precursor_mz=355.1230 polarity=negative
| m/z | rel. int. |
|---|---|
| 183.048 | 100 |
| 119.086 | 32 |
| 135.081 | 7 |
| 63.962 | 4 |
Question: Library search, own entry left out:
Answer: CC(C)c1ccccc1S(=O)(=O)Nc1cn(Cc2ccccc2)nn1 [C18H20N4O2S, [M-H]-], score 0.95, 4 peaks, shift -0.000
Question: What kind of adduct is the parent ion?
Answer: [M-H]-
Question: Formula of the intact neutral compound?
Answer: C18H20N4O2S
Question: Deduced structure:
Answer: c1cccc(Cn2cc(NS(=O)(=O)c3cccc(C(C)C)c3)nn2)c1
Question: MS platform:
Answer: Bruker timsTOF Pro 2
Question: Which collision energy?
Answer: 40 eV
Question: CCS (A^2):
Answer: 199.5
